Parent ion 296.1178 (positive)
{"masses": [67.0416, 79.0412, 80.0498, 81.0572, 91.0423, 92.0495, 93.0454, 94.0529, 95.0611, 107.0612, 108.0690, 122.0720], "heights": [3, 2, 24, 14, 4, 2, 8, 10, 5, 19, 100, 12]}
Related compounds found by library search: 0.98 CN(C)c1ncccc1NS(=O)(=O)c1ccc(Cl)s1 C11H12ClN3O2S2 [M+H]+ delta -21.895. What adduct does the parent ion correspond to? [M+H]+. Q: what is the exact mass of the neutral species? 295.1103. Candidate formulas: C12H17N5O2S (+0.8 ppm), C9H18FN5O3S (-3.1 ppm), C9H15F6N3O (-4.8 ppm), C17H14FN3O (-5.3 ppm), C12H14FN5O3 (+8.3 ppm); 28 CHNOPSFCl formulas within 10 ppm. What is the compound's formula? C12H17N5O2S. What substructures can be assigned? sulfonamide, pyridine, pyrazole. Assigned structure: CCn1cc(S(=O)(=O)Nc2cccnc2N(C)C)cn1. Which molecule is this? N-[2-(dimethylamino)pyridin-3-yl]-1-ethyl-1H-pyrazole-4-sulfonamide. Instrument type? Bruker timsTOF Pro 2. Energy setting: 60 eV. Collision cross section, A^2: 164.2.
